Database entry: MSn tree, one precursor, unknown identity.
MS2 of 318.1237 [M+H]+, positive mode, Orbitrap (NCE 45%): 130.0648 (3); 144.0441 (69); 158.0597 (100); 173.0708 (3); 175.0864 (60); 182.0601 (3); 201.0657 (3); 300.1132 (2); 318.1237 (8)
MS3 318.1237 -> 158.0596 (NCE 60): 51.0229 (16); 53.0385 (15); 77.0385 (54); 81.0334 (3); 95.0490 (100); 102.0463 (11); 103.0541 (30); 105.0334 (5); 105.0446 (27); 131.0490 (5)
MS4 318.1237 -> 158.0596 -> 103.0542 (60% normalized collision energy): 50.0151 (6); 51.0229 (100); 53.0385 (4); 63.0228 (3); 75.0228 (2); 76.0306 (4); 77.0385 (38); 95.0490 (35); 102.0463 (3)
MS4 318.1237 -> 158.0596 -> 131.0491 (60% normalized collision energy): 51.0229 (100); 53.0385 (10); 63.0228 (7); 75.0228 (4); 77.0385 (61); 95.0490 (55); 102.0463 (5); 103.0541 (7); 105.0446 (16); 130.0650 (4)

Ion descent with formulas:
C19H16N3O2+ -(C9H8N2O)-> C10H8NO+ -(C2HNO)-> C8H7+
C19H16N3O2+ -(C9H8N2O)-> C10H8NO+ -(CHN)-> C9H7O+
Give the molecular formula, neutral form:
C19H15N3O2
Predicted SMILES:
O=C(NCc1ccc(-c2ccoc2)nc1)c1c[nH]c2ccccc12
